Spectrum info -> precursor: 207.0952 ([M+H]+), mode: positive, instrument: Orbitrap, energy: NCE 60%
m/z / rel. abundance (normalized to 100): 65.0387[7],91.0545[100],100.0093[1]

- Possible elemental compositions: C11H14N2S (+0.7 ppm), C10H16ClFO (+2.7 ppm), C9H16FO2P (+3.5 ppm), C8H15FN2OS (-4.8 ppm)
- Deduce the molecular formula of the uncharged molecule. C11H14N2S
- Label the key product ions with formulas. 91.0545 C7H7+
- Key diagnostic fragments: 91.0545 = benzyl/tropylium
- RDB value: 6
- SMILES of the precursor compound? CSC1=NCCN1Cc1ccccc1
